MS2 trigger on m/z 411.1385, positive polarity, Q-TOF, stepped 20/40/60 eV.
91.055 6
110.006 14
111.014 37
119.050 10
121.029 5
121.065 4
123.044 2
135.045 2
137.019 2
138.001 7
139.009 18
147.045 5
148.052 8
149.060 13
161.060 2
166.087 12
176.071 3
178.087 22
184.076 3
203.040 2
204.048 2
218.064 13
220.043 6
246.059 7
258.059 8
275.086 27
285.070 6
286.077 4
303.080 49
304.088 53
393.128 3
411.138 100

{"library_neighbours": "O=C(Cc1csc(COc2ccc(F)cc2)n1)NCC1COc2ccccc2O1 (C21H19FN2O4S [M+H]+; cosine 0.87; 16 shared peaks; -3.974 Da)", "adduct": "[M+H]+", "neutral_mass": "410.1300", "candidate_formulas": "C16H24F2N2O6S (-2.7 ppm), C22H22N2O4S (+2.9 ppm), C15H24F6N2S2 (+6.6 ppm), C16H27FN2O5S2 (-8.1 ppm), C16H24F6O3S (-9.3 ppm); 203 CHNOPSFCl formulas within 10 ppm", "formula": "C22H22N2O4S", "smiles": "Cc1ccc(OCc2nc(CC(=O)NCC3COc4ccccc4O3)cs2)cc1"}
